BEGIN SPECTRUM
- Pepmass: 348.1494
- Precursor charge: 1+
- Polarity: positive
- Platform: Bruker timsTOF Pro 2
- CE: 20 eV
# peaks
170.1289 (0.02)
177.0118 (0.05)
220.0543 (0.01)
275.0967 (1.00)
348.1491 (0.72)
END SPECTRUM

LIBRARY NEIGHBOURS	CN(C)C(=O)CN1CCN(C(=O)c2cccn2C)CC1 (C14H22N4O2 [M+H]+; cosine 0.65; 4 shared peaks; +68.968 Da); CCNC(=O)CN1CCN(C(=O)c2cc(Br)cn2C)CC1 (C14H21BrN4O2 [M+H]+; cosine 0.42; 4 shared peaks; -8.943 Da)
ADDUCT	[M+H]+
NEUTRAL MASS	347.1416
CANDIDATE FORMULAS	C8H23ClFN9OS (+0.7 ppm), C16H21N5O2S (+1.5 ppm), C14H26N3O3PS (-3.2 ppm), C9H24ClFN7O2P (+5.6 ppm); 63 CHNOPSFCl formulas within 10 ppm
FORMULA	C16H21N5O2S
RDBE	9
SMILES	Cc1nsc2ncc(C(=O)N3CCN(CC(=O)N(C)C)CC3)cc12
